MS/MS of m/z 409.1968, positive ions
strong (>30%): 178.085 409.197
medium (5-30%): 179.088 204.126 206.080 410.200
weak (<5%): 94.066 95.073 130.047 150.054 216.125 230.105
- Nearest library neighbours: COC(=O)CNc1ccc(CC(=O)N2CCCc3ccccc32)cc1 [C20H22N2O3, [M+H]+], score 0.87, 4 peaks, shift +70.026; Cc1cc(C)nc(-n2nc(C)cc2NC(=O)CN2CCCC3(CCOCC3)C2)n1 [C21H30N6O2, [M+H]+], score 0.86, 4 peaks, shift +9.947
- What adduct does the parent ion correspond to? [M+H]+
- Formula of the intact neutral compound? C19H23F3N6O
- Give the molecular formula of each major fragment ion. 230.105 C11H12N5O+; 206.080 C9H11F3NO+; 178.085 C8H11F3N+
- Annotation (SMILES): Cc1cc(C)nc(-n2nc(C)cc2NC(=O)CN2CCCC3C2C3C(F)(F)F)n1
- Which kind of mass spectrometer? Bruker timsTOF Pro 2
- Energy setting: stepped 20/40/60 eV
- CCS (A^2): 191.8
